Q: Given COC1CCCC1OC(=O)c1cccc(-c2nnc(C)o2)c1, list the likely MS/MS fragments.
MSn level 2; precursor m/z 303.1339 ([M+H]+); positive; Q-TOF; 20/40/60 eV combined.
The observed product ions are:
strong (>30%): 205.0616 149.0239
medium (5-30%): 99.0806 67.0544 162.0556 121.0288 163.0512 187.0510 303.1340 65.0387 90.0337
weak (<5%): 271.1080
Ion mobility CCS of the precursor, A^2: 180.2
